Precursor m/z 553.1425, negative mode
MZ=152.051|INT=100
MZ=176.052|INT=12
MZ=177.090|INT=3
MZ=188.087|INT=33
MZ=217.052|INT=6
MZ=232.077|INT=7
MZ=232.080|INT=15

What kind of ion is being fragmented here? [2M-H]-. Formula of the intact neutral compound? C14H12FNO4. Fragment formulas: 188.087 C12H11FN-; 152.051 C8H7FNO-. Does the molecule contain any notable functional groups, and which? carboxylic acid, amide, benzene ring, furan, aryl fluoride. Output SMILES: Cc1cc(F)cc(C(=O)NCc2ccc(C(=O)O)o2)c1. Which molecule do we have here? 5-{[(3-fluoro-5-methylphenyl)formamido]methyl}furan-2-carboxylic acid. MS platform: Bruker timsTOF Pro 2. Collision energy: 60 eV. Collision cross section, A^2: 226.0.
